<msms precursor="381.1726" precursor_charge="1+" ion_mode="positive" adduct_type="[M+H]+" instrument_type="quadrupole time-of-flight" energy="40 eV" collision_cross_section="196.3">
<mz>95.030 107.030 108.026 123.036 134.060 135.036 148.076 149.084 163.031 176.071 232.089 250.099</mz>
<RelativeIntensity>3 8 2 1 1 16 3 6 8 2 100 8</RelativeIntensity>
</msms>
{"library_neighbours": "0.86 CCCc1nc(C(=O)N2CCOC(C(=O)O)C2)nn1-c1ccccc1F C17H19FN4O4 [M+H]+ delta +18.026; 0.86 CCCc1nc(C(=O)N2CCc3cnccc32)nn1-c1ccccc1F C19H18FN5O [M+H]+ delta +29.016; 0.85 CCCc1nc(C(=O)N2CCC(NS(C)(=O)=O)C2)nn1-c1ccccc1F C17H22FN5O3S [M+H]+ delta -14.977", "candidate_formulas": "C21H21FN4O2 (+1.2 ppm), C13H25FN6O4S (+2.9 ppm), C11H27F3N6OS2 (+3.5 ppm), C11H22F2N10OS (-3.6 ppm), C15H29ClF4N2S (-6.0 ppm); 96 CHNOPSFCl formulas within 10 ppm", "formula": "C21H21FN4O2", "fragments": "232.089 C12H11FN3O+; 95.030 C6H4F+", "smiles": "Cc1ccc2c(c1)OCCN2C(=O)c1nc(C(C)C)n(-c2cccc(F)c2)n1"}
